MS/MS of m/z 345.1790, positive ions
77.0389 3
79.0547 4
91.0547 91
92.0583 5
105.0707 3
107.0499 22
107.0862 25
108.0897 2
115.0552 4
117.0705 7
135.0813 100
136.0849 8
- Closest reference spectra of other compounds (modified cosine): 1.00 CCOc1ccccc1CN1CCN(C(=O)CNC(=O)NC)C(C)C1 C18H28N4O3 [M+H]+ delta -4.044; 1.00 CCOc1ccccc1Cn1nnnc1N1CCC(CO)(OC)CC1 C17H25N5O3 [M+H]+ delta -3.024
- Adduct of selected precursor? [M+H]+
- Which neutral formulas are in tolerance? C17H23F3N2O2 (+1.6 ppm), C15H22F6N2 (+8.7 ppm), C16H31Cl2FO2 (+9.3 ppm), C20H20N6 (-9.4 ppm); 49 CHNOPSFCl formulas within 10 ppm
- Identify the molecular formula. C17H23F3N2O2
- Assign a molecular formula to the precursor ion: C17H24F3N2O2+
- How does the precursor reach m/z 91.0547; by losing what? C10H17F3N2O2
- RDB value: 6
- Which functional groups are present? amide; secondary amine; benzene ring; piperidine; trifluoromethyl
- Which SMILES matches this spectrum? CCOc1ccccc1CNC1CCC(C(F)(F)F)N(C(C)=O)C1
- Name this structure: 1-(5-{[(2-ethoxyphenyl)methyl]amino}-2-(trifluoromethyl)piperidin-1-yl)ethan-1-one
- MS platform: Bruker timsTOF Pro 2
- Which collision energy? 40 eV
- Collision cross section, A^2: 176.9
